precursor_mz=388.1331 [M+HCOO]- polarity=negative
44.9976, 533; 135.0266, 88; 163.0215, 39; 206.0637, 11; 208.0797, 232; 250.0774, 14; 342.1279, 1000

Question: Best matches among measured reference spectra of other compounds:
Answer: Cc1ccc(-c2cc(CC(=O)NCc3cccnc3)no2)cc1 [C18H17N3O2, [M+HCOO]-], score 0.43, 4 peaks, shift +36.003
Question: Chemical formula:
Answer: C18H21N3O2S
Question: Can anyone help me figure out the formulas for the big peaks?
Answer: 342.1279 C18H20N3O2S-, 208.0797 C11H14NOS-, 163.0215 C9H7OS-, 135.0266 C8H7S-
Question: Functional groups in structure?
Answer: amide; pyridine; thiophene
Question: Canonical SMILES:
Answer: CN(C)C(=O)c1cc2c(s1)CCC(C(=O)NCc1ccncc1)C2
Question: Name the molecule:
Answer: N2,N2-DIMETHYL-N5-[(PYRIDIN-4-YL)METHYL]-4,5,6,7-TETRAHYDRO-1-BENZOTHIOPHENE-2,5-DICARBOXAMIDE
Question: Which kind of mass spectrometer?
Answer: Orbitrap ID-X, MSn scans merged into one pseudo-MS2
Question: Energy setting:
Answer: NCE 15/20/40/60 merged
